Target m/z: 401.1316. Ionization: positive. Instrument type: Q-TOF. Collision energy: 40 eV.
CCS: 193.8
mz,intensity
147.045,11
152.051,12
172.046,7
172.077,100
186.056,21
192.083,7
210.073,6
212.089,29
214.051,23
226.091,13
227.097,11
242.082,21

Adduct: [M+H]+
Formula: C21H18F2N2O4
Smiles: O=C(NC1CCN(c2ccccc2OC(F)F)C1)c1cc(=O)c2ccccc2o1
